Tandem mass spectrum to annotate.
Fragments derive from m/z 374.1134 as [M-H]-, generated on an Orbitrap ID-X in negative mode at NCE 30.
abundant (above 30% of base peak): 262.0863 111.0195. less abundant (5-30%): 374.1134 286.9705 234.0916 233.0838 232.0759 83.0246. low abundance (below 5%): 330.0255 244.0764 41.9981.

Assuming [M-H]-, subtracting the adduct gives 374.1134 + 1.0073 = 375.1207 Da for the neutral.
Q: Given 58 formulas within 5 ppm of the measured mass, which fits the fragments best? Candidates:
C15H18N7O3P -0.5 ppm, 97%
C14H14FN9O3 +0.8 ppm, 97%
C16H18ClN7O2 -1.0 ppm, 97%
C13H21N5O6S -1.5 ppm, 97%
C21H17N3O4 -3.3 ppm, 97%
Tied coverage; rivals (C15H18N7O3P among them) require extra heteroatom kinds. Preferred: C21H17N3O4, -3.3 ppm, RDBE 15.
Which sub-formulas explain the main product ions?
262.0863 C17H12NO2-, loss of C4H4N2O2
234.0916 C16H12NO-, loss of C5H4N2O3
232.0759 C16H10NO-, loss of C5H6N2O3
111.0195 C4H3N2O2-, loss of C17H13NO2
83.0246 C3H3N2O-, loss of C18H13NO3
Here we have Nortadalafil, C21H17N3O4, whose SMILES is O=C1NCC(=O)N2C1Cc1c([nH]c3ccccc13)C2c1ccc2c(c1)OCO2.
Class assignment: Pyridoindoles
